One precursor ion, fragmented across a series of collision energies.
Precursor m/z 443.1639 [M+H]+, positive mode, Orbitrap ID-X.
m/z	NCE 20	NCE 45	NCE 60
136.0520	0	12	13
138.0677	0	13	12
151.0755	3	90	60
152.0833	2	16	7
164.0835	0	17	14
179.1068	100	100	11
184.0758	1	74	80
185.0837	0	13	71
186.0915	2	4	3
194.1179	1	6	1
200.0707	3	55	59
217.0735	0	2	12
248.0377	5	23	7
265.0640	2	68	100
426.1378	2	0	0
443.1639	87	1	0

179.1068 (C11H15O2+) is most intense at low collision energy but is overtaken by 265.0640 (C12H13N2O3S+) at high collision energy.
Write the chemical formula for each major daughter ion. 265.0640 C12H13N2O3S+; 248.0377 C12H10NO3S+; 184.0758 C12H10NO+; 179.1068 C11H15O2+; 164.0835 C10H12O2+; 152.0833 C9H12O2+; 151.0755 C9H11O2+; 138.0677 C8H10O2+
MolecularFormula: C23H26N2O5S
Propose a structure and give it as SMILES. Cc1cc(=O)n2c3c(cc(S(=O)(=O)NC(C)Cc4ccc(OC)c(OC)c4)cc13)CC2
